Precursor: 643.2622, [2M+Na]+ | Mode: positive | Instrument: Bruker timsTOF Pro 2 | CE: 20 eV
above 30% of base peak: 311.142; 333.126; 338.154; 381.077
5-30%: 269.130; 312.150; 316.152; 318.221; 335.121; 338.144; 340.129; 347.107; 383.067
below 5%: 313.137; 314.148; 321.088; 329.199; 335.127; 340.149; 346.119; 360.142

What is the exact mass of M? 310.1351
What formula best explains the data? C15H22N2O3S
Which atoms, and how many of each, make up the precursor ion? C30H44N4NaO6S2+
